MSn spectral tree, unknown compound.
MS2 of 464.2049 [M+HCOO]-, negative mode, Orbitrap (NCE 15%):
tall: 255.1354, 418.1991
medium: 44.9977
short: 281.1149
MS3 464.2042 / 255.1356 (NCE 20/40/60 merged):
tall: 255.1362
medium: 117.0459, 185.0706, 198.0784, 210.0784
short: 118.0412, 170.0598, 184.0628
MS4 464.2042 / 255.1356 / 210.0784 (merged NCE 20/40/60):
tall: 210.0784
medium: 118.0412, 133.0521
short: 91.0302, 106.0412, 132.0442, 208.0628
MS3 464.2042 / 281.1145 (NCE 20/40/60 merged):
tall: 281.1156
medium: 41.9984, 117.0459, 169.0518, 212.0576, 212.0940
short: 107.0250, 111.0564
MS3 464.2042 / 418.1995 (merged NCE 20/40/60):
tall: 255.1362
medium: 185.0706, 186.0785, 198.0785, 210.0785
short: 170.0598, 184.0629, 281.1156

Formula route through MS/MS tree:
C23H26N7O4-, minus C9H13NO3 gives C14H13N6O-
C23H26N7O4-, minus CH2O2 gives C22H24N7O2-
Deduce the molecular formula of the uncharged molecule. C22H25N7O2. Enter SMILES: CCOc1ccccc1NC(=O)N1CCN(c2ccc(Nc3cccnc3)nn2)CC1.
